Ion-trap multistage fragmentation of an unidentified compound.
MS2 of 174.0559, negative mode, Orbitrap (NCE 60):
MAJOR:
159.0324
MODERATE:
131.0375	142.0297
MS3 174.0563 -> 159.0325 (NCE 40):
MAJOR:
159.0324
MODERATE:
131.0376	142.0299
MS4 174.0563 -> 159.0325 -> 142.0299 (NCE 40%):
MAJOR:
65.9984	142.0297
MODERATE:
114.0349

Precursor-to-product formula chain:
C10H8NO2- -(CH3)-> C9H5NO2- -(HO)-> C9H4NO-
Which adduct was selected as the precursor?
[M-H]-
Which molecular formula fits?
C10H9NO2
What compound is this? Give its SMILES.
COc1c[nH]c(=O)c2ccccc12
Chemical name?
4-methoxy-2h-isoquinolin-1-one
